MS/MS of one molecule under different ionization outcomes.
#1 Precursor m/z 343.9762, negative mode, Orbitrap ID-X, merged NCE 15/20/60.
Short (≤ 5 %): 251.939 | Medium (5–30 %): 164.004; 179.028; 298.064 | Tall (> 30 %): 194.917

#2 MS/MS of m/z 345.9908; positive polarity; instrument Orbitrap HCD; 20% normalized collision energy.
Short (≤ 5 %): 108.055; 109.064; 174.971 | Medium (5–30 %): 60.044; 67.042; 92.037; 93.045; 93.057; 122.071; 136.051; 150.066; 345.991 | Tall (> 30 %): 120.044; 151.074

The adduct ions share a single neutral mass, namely 344.9835 from 343.9762 as [M-H]-; 344.9835 from 345.9908 as [M+H]+.
Q: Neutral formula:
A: C13H10Cl3N3O2
Q: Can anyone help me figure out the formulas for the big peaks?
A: from the [M-H]- precursor, 251.939 C8H5Cl3NO2-; 194.917 C6H2Cl3O-
Q: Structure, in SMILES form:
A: O=C(COc1c(Cl)cc(Cl)cc1Cl)NN=Cc1ccc[nH]1
